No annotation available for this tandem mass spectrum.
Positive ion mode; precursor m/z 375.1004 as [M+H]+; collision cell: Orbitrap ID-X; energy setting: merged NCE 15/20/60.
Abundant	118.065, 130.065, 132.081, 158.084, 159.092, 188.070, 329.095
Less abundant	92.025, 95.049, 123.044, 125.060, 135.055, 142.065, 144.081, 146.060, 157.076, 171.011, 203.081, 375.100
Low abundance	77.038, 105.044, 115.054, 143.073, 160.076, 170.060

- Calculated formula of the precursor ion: C18H19N2O5S+
- Can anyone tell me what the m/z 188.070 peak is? C11H10NO2+
- Substructure-indicative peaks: 159.092 = tryptophan immonium; 130.065 = indolylmethyl (quinolinium)
- Identify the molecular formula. C18H18N2O5S
- Groups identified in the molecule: carboxylic acid, methoxy, sulfonamide, benzene ring, indole
- Which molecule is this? N-[(4-methoxyphenyl)sulfonyl]tryptophan
- Which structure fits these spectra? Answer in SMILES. COc1ccc(S(=O)(=O)NC(Cc2c[nH]c3ccccc23)C(=O)O)cc1
